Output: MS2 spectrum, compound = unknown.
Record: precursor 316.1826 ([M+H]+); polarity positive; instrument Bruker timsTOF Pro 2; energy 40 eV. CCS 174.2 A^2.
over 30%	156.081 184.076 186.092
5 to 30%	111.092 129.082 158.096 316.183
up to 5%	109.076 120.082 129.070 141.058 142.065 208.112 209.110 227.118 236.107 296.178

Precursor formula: C18H23FN3O+
The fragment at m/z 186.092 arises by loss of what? C6H11FN2
Molecular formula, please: C18H22FN3O
Double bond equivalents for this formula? 9
Functional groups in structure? amide; secondary amine; benzene ring; pyridine
Structure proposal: C1NCCN(C(=O)c2cc3ccc(C)cc3nc2C)CC1(C)F
